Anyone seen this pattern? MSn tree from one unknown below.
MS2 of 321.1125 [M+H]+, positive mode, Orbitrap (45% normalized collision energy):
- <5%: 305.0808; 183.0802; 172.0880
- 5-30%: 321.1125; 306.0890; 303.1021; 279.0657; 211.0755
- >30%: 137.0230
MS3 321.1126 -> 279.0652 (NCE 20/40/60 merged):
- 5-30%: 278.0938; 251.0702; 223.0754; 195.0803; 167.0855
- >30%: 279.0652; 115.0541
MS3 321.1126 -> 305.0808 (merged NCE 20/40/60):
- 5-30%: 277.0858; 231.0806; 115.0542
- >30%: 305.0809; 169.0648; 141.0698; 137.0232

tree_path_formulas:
C20H17O4+ -(C3H6)-> C17H11O4+
C20H17O4+ -(CH4)-> C19H13O4+
{"formula": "C20H16O4", "class": "Phenylpropanoids and polyketides > Isoflavonoids > Pyranoisoflavonoids", "name": "Corylin", "smiles": "CC1(C)C=Cc2cc(-c3coc4cc(O)ccc4c3=O)ccc2O1"}
